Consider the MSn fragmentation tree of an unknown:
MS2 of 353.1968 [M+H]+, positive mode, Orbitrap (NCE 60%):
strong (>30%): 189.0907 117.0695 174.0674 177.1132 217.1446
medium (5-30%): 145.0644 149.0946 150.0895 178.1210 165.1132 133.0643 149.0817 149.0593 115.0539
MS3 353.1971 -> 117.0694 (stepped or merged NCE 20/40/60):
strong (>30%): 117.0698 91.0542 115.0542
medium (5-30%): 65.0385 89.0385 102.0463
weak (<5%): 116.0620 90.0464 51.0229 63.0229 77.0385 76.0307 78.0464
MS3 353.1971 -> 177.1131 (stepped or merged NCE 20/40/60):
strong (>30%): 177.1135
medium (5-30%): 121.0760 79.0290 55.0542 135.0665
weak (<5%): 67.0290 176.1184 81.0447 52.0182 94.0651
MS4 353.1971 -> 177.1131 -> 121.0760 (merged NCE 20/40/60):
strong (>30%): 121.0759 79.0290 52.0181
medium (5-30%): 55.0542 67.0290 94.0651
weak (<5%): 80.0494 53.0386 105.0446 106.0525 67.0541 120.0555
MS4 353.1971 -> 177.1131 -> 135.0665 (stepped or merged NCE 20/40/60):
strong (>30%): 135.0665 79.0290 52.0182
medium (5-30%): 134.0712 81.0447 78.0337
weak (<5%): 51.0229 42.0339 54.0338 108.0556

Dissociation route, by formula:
C20H25N4O2+ -(C11H16N4O2)-> C9H9+
C20H25N4O2+ -(C11H12O2)-> C9H13N4+ -(C2H4N2)-> C7H9N2+
C20H25N4O2+ -(C11H12O2)-> C9H13N4+ -(C3H6)-> C6H7N4+
1. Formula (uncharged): C20H24N4O2
2. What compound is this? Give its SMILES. c12cc(C3CCCN3c3cc(N4CCCC4)ncn3)ccc1OCCO2
